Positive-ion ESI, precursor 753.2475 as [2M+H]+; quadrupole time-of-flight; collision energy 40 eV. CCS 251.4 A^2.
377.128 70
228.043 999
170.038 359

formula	C19H21ClN2O4
fragments	228.043 C10H11ClNO3+, 170.038 C8H9ClNO+
groups	amide, methoxy, secondary amine, benzene ring, aryl chloride
smiles	COc1cc(CNC2COc3ccccc3C2)cc(Cl)c1OCC(N)=O
